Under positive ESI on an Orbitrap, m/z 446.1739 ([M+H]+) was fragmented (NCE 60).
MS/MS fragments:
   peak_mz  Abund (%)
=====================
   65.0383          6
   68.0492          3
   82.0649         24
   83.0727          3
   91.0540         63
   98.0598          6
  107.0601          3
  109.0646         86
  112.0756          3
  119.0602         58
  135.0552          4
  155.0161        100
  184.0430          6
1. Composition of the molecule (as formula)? C22H27N3O5S
2. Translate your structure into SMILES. CCOC(=O)Nc1ccc(NC(=O)C2CCN(S(=O)(=O)c3ccc(C)cc3)CC2)cc1
